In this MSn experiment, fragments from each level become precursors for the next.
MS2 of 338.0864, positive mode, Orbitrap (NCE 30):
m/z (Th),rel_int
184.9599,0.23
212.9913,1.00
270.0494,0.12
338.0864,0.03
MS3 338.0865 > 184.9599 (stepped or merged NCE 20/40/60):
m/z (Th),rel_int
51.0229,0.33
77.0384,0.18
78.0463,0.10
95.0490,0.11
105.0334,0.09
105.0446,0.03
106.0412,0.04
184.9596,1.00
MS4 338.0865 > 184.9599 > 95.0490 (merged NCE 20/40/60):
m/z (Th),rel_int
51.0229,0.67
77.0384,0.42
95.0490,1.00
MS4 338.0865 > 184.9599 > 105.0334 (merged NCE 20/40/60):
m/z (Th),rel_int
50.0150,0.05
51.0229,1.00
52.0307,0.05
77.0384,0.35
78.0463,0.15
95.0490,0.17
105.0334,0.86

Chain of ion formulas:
C15H21BrN3O+ -(C8H15N3)-> C7H6BrO+
ADDUCT	[M+H]+
FORMULA	C15H20BrN3O
NAME	N-(3-bromo-4-ethoxybenzyl)-3-(1H-imidazol-1-yl)propan-1-amine
SMILES	CCOc1ccc(CNCCCn2ccnc2)cc1Br
